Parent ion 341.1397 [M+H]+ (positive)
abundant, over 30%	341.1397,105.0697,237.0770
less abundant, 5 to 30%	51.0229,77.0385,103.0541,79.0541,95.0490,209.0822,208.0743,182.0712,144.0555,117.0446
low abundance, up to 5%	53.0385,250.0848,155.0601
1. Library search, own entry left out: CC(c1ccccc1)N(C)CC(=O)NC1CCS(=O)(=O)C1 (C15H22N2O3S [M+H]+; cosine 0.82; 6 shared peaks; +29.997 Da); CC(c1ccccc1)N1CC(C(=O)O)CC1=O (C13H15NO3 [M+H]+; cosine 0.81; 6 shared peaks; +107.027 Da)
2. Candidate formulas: C21H16N4O (0.0 ppm), C10H21FN6O4S (-1.4 ppm), C15H21ClF4N2 (-1.5 ppm), C14H22F2O7 (-2.8 ppm), C11H25N4O4PS (-2.9 ppm); 31 CHNOPSFCl formulas within 5 ppm
3. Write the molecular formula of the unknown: C21H16N4O
4. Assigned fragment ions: 237.0770 C13H9N4O+, 105.0697 C8H9+, 103.0541 C8H7+, 77.0385 C6H5+, 51.0229 C4H3+
5. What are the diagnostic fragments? 77.0385 = phenyl
6. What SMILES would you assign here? c1ccc(CCn2c(-c3ccco3)nc3nc4ccccc4nc32)cc1
7. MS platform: Orbitrap ID-X, MSn scans merged into one pseudo-MS2
8. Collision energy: NCE 20/40/45/60 merged
